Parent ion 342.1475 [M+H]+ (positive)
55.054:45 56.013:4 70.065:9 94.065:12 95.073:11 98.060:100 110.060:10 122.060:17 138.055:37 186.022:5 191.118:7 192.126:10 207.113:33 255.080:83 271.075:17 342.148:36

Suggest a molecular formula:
C15H23N3O4S
Which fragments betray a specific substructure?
70.065 = pyrrolinium (proline/pyrrolidine immonium)
Please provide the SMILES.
Cc1c(S(=O)(=O)N2CCOCC2)cc(C(=O)N2CCCC2)n1C
Title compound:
4-{[1,2-DIMETHYL-5-(PYRROLIDINE-1-CARBONYL)-1H-PYRROL-3-YL]SULFONYL}MORPHOLINE
Which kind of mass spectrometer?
Orbitrap ID-X
Energy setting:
NCE 20/30/60 merged
